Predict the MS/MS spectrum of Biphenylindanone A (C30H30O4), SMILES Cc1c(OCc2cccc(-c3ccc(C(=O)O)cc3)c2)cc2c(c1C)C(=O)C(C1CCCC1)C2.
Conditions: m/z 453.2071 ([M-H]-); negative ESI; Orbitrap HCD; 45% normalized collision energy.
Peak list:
199.0752	15
213.0914	15
243.1379	100
